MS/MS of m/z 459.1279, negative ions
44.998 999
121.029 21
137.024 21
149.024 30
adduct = [M+HCOO]-
neutral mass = 414.1315
formula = C22H22O8
fragments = 149.024 C8H5O3-; 44.998 CHO2-
np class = Shikimates and Phenylpropanoids > Lignans > Arylnaphthalene and aryltetralin lignans
smiles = COc1cc(C2c3cc4c(cc3C(O)C3COC(=O)C23)OCO4)cc(OC)c1OC
instrument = Orbitrap ID-X
collision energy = NCE 60
